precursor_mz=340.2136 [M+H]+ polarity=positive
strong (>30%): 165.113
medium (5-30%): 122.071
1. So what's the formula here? C19H25N5O
2. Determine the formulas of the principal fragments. 165.113 C8H13N4+; 122.071 C6H8N3+
3. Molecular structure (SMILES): Cc1ccccc1CC(C)NC(=O)N1CCN(c2cnccn2)CC1
4. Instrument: Orbitrap ID-X
5. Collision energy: NCE 20
